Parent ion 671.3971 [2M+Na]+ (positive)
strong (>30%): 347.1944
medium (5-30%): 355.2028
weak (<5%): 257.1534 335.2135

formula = C17H28N2O4
smiles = C1COCCC12CCN(C(=O)C1CC(=O)N(CCOC)C1)C2C
instrument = Bruker timsTOF Pro 2
collision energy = 20 eV
ccs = 254.4
